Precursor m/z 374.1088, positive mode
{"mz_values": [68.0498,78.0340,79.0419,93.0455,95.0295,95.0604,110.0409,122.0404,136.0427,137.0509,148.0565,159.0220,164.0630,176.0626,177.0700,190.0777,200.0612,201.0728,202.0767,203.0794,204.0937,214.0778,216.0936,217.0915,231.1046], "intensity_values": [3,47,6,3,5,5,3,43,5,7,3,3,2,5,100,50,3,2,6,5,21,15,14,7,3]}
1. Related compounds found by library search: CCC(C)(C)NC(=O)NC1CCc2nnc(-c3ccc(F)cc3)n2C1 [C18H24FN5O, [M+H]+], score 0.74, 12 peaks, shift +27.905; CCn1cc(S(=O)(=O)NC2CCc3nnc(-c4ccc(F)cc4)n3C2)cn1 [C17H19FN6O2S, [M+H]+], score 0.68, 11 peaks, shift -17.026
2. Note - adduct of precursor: [M+H]+
3. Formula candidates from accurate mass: C17H22ClFNO3P (+1.4 ppm), C17H16FN5O2S (+1.7 ppm), C12H22ClF5NO2P (+4.9 ppm), C10H18F6N3O3P (+6.8 ppm); 116 CHNOPSFCl formulas within 10 ppm
4. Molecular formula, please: C17H16FN5O2S
5. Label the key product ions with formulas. 216.0936 C12H11FN3+; 214.0778 C12H9FN3+; 204.0937 C11H11FN3+; 190.0777 C10H9FN3+; 176.0626 C9H7FN3+; 136.0427 C4H10NO2S+; 95.0295 C6H4F+; 78.0340 C5H4N+
6. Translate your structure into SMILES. c1(F)ccc(-c2nnc3n2CC(NS(=O)(=O)c2cccnc2)CC3)cc1
7. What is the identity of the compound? N-[3-(4-fluorophenyl)-5H,6H,7H,8H-[1,2,4]triazolo[4,3-a]pyridin-6-yl]pyridine-3-sulfonamide
8. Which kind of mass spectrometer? Bruker timsTOF Pro 2
9. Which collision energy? 60 eV
10. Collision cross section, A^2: 184.0
